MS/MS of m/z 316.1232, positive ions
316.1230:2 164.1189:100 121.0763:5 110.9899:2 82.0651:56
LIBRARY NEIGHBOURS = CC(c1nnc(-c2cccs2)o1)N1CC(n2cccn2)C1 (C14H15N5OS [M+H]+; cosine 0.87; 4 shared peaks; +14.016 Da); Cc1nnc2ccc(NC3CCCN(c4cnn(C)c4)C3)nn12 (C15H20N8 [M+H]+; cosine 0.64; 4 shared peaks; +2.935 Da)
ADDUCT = [M+H]+
NEUTRAL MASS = 315.1154
CANDIDATE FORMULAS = C15H17N5OS (+1.7 ppm), C12H18FN5O2S (-1.9 ppm), C11H22FNO6S (+2.3 ppm), C13H24Cl2FNO2 (-2.8 ppm), C13H22N3O2PS (-3.5 ppm); 43 CHNOPSFCl formulas within 10 ppm
FORMULA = C15H17N5OS
SMILES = n1cc(C)cn1C1CN(C(C)c2nnc(-c3cccs3)o2)C1
INSTRUMENT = Bruker timsTOF Pro 2
COLLISION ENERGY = stepped 20/40/60 eV
CCS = 173.3
